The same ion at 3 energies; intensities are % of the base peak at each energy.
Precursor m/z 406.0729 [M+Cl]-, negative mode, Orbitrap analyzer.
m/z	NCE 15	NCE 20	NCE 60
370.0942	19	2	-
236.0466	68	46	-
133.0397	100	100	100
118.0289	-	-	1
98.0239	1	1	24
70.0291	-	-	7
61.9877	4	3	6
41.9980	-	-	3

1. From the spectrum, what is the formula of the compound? C19H18ClN3O3
2. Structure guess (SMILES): O=C(CCC(=O)Nc1noc2ccccc12)NCCc1ccc(Cl)cc1
3. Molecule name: N-(1,2-BENZOXAZOL-3-YL)-N'-[2-(4-CHLOROPHENYL)ETHYL]BUTANEDIAMIDE
